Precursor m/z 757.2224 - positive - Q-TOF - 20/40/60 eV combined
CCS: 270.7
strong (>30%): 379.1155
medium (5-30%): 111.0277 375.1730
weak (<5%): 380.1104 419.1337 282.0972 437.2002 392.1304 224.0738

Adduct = [2M+H]+
Formula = C18H22N2O3S2
Smiles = CC(=O)N1c2ccc(S(=O)(=O)N(C)Cc3sccc3C)cc2CC1C
